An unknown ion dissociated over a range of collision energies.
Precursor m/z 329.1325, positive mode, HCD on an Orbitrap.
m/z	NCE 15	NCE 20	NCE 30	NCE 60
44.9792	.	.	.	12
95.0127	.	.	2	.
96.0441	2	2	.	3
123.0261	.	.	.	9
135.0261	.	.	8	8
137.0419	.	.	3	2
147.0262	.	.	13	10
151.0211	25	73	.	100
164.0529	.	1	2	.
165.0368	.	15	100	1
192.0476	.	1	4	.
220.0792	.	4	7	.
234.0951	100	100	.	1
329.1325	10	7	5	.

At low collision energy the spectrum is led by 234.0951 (C13H16NOS+); at high energy, 151.0211 (C8H7OS+) takes over.
Adduct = [M+H]+
Fragments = 234.0951 C13H16NOS+; 165.0368 C9H9OS+; 151.0211 C8H7OS+; 44.9792 CHS+
Formula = C18H20N2O2S
Smiles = CSc1ccccc1C(=O)N1CCCC(Oc2ccncc2)C1
